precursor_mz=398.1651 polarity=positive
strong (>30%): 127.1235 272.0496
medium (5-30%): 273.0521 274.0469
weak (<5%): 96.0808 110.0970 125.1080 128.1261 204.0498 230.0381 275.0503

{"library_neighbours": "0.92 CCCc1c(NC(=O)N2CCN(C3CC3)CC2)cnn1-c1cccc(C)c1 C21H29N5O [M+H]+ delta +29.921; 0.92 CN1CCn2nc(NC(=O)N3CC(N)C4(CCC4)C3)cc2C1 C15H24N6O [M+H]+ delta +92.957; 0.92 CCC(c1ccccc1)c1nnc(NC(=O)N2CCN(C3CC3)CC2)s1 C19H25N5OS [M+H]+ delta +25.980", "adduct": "[M+H]+", "neutral_mass": "397.1572", "formula": "C20H23N5O2S", "fragments": "272.0496 C13H10N3O2S+; 230.0381 C11H8N3OS+; 127.1235 C7H15N2+; 110.0970 C7H12N+", "smiles": "s1cc(-c2ccc3c(c2)CCC(=O)N3)nc1NC(=O)N1CCC2CNCC2C1", "instrument": "Bruker timsTOF Pro 2", "collision_energy": "40 eV", "ccs": "205.2"}
